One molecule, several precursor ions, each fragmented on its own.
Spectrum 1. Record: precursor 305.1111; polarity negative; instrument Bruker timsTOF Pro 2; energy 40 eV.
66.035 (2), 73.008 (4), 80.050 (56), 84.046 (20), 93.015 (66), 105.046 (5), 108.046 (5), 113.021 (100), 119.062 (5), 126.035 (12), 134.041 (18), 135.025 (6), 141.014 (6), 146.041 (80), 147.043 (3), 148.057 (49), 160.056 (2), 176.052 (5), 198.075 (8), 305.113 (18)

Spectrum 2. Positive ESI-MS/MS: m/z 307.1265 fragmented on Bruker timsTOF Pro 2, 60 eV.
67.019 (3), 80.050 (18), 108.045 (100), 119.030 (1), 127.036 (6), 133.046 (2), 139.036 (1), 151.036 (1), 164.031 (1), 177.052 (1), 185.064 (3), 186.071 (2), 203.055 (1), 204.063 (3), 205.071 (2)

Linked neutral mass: 306.1184 from 305.1111 as [M-H]-; 306.1192 from 307.1265 as [M+H]+
1. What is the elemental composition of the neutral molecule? C16H16F2N2O2
2. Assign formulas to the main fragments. from the [M+H]+ precursor, 127.036 C7H5F2+; 108.045 C6H6NO+
3. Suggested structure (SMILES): Cc1[nH]ccc1C(=O)N1CCOC(c2ccc(F)cc2F)C1
